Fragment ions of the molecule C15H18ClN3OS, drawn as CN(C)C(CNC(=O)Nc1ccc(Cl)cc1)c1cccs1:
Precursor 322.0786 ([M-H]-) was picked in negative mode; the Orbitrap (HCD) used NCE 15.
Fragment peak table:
41.998 54 CNO-
126.011 100
169.016 34
322.077 27 C15H17ClN3OS-
